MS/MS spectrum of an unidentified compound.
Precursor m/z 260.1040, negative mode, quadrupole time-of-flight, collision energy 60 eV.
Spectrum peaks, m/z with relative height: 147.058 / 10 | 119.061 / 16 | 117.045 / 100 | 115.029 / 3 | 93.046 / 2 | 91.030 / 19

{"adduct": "[M-H]-", "neutral_mass": "261.1113", "formula": "C13H15N3O3", "rdbe": "8", "smiles": "CC(C)C(NC(=O)c1ccc2nccn2c1)C(=O)O"}
